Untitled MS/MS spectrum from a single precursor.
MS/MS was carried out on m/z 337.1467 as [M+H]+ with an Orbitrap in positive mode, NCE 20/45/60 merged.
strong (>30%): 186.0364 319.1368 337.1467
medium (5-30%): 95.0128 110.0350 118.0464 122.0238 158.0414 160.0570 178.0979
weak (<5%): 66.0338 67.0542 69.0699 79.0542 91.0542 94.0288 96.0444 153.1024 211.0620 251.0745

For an [M+H]+ ion, the uncharged species has mass 337.1467 - 1.0073 = 336.1394 Da.
formula_candidates=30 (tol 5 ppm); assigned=C16H18F2N4O2; error=-1.1 ppm; rdbe=9
Main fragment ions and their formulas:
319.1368 C16H17F2N4O+, loss of water (H2O)
251.0745 C11H9F2N4O+, loss of C5H10O
186.0364 C8H6F2NO2+, loss of C8H13N3
178.0979 C9H12N3O+, loss of C7H7F2NO
160.0570 C7H8F2NO+, loss of C9H11N3O
158.0414 C7H6F2NO+, loss of C9H13N3O
122.0238 C6H4NO2+, loss of C10H15F2N3
110.0350 C4H4N3O+, loss of C12H15F2NO
69.0699 C5H9+, loss of C11H10F2N4O2
Annotation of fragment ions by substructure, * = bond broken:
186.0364 *C(=O)c1ccc(OCC(F)F)nc1
178.0979 *C(=O)Nc1cc(C2CCCC2)[nH]n1
160.0570 *c1ccc(OCC(F)F)nc1
158.0414 *c1ccc(OCC(F)F)nc1
Annotation: C(F)(F)COc1ccc(C(=O)Nc2cc(C3CCCC3)[nH]n2)cn1, C16H18F2N4O2
